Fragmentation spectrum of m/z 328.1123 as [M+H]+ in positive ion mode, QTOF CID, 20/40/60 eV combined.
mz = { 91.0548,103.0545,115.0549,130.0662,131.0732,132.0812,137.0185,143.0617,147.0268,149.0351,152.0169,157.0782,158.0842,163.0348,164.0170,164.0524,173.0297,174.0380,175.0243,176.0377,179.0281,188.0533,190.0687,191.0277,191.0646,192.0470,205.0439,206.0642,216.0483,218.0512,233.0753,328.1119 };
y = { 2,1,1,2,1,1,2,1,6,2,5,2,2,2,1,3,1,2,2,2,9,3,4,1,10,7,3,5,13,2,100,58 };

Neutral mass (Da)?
327.1041
m/z 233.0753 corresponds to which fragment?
C12H13N2OS+
Elemental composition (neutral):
C17H17N3O2S
IHD?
11
Can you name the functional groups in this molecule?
pyridine, thiophene, pyrimidine
Structural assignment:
O=c1[nH]c(Cn2ccccc2=O)nc2sc3c(c12)CCCCC3
